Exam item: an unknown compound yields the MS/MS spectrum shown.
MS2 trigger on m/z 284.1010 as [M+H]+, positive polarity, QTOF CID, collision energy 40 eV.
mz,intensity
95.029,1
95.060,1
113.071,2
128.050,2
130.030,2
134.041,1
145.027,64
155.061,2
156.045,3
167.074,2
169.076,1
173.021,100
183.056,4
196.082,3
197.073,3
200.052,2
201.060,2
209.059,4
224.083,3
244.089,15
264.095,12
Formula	C13H12F3N3O
Groups	amide; benzene ring; pyrazole; trifluoromethyl
Smiles	C(=O)(Nc1cc(C)nn1C)c1ccccc1C(F)(F)F
